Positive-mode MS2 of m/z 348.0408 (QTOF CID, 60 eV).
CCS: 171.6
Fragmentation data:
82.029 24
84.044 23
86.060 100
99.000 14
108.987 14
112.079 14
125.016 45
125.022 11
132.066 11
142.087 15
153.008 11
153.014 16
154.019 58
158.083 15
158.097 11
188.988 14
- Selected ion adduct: [M+H]+
- Neutral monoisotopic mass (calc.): 347.0327
- Identify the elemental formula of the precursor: C14H16Cl2NO5+
- Major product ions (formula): 125.016 C7H6Cl+; 86.060 C4H8NO+; 82.029 C4H4NO+
- Peak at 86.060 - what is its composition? C4H8NO+
- From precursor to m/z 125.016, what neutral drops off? C7H10ClNO5
- Hallmark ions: 125.016 = chlorobenzyl
- What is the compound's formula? C14H15Cl2NO5
- rdbe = 7
- Which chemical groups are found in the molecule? carboxylic acid, amide, benzene ring, morpholine, aryl chloride
- Structure, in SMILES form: O1CCN(C(=O)C(C)Oc2cccc(Cl)c2Cl)CC1C(=O)O
- Name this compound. 4-[2-(2,3-dichlorophenoxy)propanoyl]morpholine-2-carboxylic acid
